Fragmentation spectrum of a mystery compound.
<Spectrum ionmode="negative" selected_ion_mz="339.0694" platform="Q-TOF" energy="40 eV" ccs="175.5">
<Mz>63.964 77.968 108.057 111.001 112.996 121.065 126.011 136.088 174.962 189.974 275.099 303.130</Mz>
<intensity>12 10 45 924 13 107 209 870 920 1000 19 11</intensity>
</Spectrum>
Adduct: [M-H]-. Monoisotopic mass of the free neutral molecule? 340.0761. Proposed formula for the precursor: C14H16ClN4O2S-. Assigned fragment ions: 189.974 C6H5ClNO2S-, 174.962 C6H4ClO2S-, 111.001 C6H4Cl-. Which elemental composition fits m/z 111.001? C6H4Cl-. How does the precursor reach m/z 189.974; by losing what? C8H11N3. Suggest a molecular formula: C14H17ClN4O2S. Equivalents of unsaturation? 8. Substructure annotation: sulfonamide; benzene ring; piperidine; aryl chloride. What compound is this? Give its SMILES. Cc1nc(C2CCN(S(=O)(=O)c3ccc(Cl)cc3)CC2)n[nH]1.
